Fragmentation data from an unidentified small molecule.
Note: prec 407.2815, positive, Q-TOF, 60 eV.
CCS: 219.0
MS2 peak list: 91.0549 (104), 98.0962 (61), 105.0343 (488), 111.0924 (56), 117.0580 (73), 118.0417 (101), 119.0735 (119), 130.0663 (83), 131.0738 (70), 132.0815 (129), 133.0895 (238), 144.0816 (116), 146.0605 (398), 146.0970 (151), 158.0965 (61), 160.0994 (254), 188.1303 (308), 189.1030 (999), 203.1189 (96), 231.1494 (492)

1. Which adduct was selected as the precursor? [M+H]+
2. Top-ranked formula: C25H34N4O
3. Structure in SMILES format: CC(C)N1CCN(c2ccc(C(=O)N3CCN(C)CC3c3ccccc3)cc2)CC1
